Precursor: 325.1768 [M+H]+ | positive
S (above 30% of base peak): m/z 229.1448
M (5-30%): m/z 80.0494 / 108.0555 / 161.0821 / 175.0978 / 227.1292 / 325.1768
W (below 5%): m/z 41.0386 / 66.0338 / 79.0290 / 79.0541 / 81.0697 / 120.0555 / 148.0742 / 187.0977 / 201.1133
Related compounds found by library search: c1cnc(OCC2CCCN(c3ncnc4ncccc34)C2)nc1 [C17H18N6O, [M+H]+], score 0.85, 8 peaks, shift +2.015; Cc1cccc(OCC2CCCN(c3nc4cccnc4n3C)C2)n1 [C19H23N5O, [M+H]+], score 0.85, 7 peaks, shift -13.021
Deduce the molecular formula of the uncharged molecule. C17H20N6O
Which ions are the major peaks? 229.1448 C13H17N4+, 227.1292 C13H15N4+, 175.0978 C9H11N4+, 161.0821 C8H9N4+, 80.0494 C5H6N+
Structural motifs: piperidine; pyrazole; pyrimidine
Any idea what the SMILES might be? Cc1cc(N2CCCC(COc3ncccn3)C2)n2nccc2n1
Instrument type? Orbitrap ID-X, MSn scans merged into one pseudo-MS2
Collision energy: stepped or merged NCE 20/30/40/60
